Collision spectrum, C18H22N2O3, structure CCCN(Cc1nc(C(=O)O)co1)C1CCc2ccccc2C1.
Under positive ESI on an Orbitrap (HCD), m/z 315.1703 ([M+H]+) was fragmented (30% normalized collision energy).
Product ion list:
mass/charge;Abund
230.0381;2.5
202.1590;100.0
131.0853;69.0
72.0804;15.9
